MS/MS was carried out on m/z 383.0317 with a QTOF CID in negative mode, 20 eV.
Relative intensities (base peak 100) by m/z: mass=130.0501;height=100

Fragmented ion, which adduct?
[M-H]-
Give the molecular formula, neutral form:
C15H14Cl2N4O4
List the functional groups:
carboxylic acid; urea; benzene ring; morpholine; pyrazole; aryl chloride
Name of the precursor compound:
4-{[1-(2,4-dichlorophenyl)-1H-pyrazol-3-yl]carbamoyl}morpholine-2-carboxylic acid
Compound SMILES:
O=C(O)C1CN(C(=O)Nc2ccn(-c3ccc(Cl)cc3Cl)n2)CCO1
